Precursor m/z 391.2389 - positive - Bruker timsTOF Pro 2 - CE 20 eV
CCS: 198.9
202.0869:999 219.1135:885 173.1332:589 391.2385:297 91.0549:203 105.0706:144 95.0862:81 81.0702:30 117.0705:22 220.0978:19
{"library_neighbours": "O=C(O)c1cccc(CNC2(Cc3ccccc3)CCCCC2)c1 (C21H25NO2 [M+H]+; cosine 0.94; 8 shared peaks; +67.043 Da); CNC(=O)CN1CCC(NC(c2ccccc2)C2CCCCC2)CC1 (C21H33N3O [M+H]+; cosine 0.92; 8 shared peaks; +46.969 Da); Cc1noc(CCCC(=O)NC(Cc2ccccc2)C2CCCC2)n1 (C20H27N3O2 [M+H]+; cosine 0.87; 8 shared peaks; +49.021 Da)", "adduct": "[M+H]+", "formula": "C25H30N2O2", "diagnostic_ions": "91.0549 = benzyl/tropylium", "smiles": "O=C(NC(c1ccccc1)C1CCCCC1)c1cccc(CN2CCCC2=O)c1"}
